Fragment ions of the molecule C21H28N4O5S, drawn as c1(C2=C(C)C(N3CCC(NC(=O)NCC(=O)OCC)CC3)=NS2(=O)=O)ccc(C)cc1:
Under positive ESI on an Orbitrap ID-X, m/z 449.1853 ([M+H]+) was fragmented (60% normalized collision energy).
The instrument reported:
dominant, above 30% of base peak: 80.0491 / 109.0756 / 118.0648 / 131.0851 / 143.0852 / 165.1021 / 228.1129 / 239.1542.
